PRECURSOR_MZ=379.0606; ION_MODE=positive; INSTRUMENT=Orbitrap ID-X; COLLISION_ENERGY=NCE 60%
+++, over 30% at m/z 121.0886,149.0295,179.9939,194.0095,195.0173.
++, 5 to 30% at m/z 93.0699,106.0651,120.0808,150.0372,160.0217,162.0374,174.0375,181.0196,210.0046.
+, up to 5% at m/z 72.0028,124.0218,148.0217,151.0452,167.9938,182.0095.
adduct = [M+H]+
neutral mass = 378.0530
precursor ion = C17H19N2O2S3+
fragments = 195.0173 C9H9NS2+; 194.0095 C9H8NS2+; 179.9939 C8H6NS2+; 150.0372 C8H8NS+; 149.0295 C8H7NS+; 121.0886 C8H11N+; 120.0808 C8H10N+; 106.0651 C7H8N+
formula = C17H18N2O2S3
rdbe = 10
groups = aniline nitrogen; sulfonamide; benzene ring; thiophene; thiazole
smiles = Cc1cc(C)cc(NS(=O)(=O)c2cc(-c3nc(C)cs3)sc2C)c1
